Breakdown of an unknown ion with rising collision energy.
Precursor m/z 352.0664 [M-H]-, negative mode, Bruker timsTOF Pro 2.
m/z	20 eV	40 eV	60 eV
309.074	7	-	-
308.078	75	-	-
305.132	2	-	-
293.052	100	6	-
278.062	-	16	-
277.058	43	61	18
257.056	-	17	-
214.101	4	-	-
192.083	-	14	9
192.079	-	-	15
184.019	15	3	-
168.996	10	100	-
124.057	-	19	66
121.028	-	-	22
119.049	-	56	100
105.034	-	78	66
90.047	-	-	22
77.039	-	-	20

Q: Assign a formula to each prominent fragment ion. 308.078 C15H15FNO3S-; 168.996 C7H5O3S-; 124.057 C7H7FN-; 121.028 C7H5O2-; 119.049 C8H7O-; 105.034 C7H5O-; 90.047 C7H6-; 77.039 C6H5-
What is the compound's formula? C16H16FNO5S
Structural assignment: COc1ccc(CC(=O)O)cc1S(=O)(=O)Nc1cc(C)ccc1F
Name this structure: 2-{3-[(2-fluoro-5-methylphenyl)sulfamoyl]-4-methoxyphenyl}acetic acid
